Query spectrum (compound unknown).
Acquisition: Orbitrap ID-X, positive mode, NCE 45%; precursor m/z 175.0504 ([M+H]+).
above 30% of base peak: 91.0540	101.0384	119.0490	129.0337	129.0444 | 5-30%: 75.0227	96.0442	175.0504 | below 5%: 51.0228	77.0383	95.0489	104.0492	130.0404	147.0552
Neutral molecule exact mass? 174.0429. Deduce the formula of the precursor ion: C9H7N2O2+. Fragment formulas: 147.0552 C8H7N2O+, 129.0444 C8H5N2+, 77.0383 C6H5+. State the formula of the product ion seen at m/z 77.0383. C6H5+. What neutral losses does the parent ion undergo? CO (carbon monoxide) to 147.0552, CH2O2 (formic acid (or H2O + CO)) to 129.0444. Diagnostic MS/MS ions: 77.0383 = phenyl. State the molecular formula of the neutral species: C9H6N2O2. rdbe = 8. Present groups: carboxylic acid; benzene ring. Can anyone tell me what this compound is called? cinnoline-3-carboxylic acid. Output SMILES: O=C(O)c1cc2ccccc2nn1.
